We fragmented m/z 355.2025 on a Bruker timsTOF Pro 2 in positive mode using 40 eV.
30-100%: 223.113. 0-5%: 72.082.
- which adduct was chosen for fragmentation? [M+H]+
- Calculate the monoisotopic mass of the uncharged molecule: 354.1943
- Candidate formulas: C16H29F3N2OS (-0.1 ppm), C21H26N2O3 (+2.5 ppm), C15H27N6O2P (+5.4 ppm), C18H30N2O3S (-7.0 ppm), C26H26O (-8.9 ppm); 43 CHNOPSFCl formulas within 10 ppm
- Deduce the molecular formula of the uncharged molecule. C21H26N2O3
- Identify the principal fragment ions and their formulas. 223.113 C16H15O+
- Which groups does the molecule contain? alcohol, urea, benzene ring
- Structural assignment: CC1Cc2cc(-c3ccc(CNC(=O)NCC(C)(C)O)cc3)ccc2O1
